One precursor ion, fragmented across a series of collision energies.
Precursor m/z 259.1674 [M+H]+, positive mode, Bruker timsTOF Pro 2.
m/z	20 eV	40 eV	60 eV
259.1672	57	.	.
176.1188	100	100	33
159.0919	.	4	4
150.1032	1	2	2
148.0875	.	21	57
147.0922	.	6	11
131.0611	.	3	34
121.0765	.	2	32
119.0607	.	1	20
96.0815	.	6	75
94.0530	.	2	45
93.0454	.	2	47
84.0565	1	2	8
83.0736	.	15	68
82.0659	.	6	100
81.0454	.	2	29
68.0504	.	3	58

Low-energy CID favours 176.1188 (C10H14N3+), whereas high-energy CID favours 82.0659 (C5H8N+).
FRAGMENTS: 176.1188 C10H14N3+, 148.0875 C8H10N3+, 147.0922 C9H11N2+, 131.0611 C8H7N2+, 121.0765 C7H9N2+, 119.0607 C7H7N2+, 96.0815 C6H10N+, 94.0530 C5H6N2+
FORMULA: C13H18N6
SMILES: Cc1nc(C2CCCCN2Cc2ncccn2)n[nH]1
